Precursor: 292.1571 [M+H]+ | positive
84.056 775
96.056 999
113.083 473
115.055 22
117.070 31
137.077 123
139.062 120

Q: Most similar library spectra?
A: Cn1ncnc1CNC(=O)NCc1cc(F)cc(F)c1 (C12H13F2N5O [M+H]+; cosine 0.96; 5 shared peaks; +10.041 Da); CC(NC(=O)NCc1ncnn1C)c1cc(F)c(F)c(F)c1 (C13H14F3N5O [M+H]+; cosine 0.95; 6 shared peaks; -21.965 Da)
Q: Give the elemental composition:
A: C14H18FN5O
Q: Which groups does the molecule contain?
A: urea; benzene ring; aryl fluoride
Q: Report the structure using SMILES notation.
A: Cc1cc(F)ccc1CCNC(=O)NCc1ncnn1C
Q: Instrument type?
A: Bruker timsTOF Pro 2
Q: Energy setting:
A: 40 eV
Q: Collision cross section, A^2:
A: 158.9
